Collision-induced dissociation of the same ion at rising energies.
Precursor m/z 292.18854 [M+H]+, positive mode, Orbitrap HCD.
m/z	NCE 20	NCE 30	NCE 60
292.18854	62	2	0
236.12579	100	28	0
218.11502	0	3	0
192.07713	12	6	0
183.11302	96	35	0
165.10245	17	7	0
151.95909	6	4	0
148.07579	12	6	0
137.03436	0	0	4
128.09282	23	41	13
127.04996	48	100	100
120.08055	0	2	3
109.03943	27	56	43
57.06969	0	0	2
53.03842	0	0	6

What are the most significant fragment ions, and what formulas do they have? 192.07713 C7H8N6O+, 128.09282 C4H10N5+, 109.03943 C5H5N2O+. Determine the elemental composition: C13H21N7O. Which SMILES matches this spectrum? Cc1cc(C(=O)Nc2nc(N(C)C)n[nH]2)nn1C(C)(C)C.
